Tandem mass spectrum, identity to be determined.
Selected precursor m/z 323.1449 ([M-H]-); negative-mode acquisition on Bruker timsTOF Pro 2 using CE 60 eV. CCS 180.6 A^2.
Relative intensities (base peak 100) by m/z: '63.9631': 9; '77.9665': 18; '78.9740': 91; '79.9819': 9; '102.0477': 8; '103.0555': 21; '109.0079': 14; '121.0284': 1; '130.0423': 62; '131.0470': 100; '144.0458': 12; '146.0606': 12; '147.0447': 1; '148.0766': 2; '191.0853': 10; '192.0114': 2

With [M-H]- as the ion type, we get M = 323.1449 + 1.0073 = 324.1522.
Within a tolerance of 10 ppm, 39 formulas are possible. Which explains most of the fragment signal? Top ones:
C13H25FN2O4S +0.8 ppm, 67%
C16H24N2O3S +4.4 ppm, 100%
C13H28N2O3S2 -6.0 ppm, 67%
C10H25N6O2PS +7.5 ppm, 70%
C9H21FN8O2S +9.1 ppm, 70%
Fragment-based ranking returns C16H24N2O3S; error = +4.4 ppm, RDBE = 6.
With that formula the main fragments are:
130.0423 C9H6O-, loss of C7H17N2O2S
109.0079 CH5N2O2S-, loss of C15H18O
103.0555 C8H7-, loss of C8H16N2O3S
78.9740 HNO2S-, loss of C16H22NO
77.9665 NO2S-, loss of C16H23NO
Answer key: N-cyclohexyl-N-methyl[(4-hydroxy-2,3-dihydro-1H-inden-1-yl)amino]sulfonamide (C16H24N2O3S); SMILES CN(C1CCCCC1)S(=O)(=O)NC1CCc2c(O)cccc21
